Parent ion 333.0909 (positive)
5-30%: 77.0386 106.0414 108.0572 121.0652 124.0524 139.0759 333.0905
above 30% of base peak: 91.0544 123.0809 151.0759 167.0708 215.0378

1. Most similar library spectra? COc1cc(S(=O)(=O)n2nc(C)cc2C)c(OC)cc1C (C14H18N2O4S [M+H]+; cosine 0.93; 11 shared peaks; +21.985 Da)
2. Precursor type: [M+H]+
3. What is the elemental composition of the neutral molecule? C16H16N2O4S
4. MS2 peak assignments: 215.0378 C9H11O4S+, 151.0759 C9H11O2+, 139.0759 C8H11O2+, 123.0809 C8H11O+, 121.0652 C8H9O+, 108.0572 C7H8O+, 91.0544 C7H7+, 77.0386 C6H5+
5. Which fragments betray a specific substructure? 77.0386 = phenyl
6. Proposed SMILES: COc1cc(S(=O)(=O)n2cnc3ccccc32)c(OC)cc1C
7. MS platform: Bruker timsTOF Pro 2
8. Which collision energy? stepped 20/40/60 eV
9. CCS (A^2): 172.7
